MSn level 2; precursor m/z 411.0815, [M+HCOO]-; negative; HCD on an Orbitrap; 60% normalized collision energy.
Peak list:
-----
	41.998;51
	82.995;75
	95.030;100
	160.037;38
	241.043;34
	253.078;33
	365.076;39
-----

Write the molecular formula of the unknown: C20H15FN2O2S
Suggested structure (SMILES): O=C(Nc1ccc2c(c1)N(C(=O)c1cccs1)CC2)c1ccc(F)cc1
